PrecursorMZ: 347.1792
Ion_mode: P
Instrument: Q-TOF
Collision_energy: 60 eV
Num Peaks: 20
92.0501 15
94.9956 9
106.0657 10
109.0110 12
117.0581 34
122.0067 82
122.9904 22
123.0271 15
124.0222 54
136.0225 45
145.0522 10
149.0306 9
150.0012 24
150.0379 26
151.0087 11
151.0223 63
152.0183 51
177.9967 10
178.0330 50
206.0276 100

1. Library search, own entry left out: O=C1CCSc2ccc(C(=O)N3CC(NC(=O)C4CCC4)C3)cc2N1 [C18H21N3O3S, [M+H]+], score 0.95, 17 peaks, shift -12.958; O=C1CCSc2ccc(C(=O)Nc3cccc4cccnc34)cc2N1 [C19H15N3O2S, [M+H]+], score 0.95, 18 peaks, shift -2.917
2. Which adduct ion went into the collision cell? [M+H]+
3. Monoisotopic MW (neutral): 346.1715
4. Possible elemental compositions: C19H26N2O2S (+1.2 ppm), C11H22F4N6O2 (-6.1 ppm), C13H26ClF3N4O (-8.1 ppm); 57 CHNOPSFCl formulas within 10 ppm
5. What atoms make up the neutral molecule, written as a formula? C19H26N2O2S
6. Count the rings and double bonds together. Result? 8
7. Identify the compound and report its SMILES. CCCC1CCCN(C(=O)c2ccc3c(c2)NC(=O)CCS3)CC1
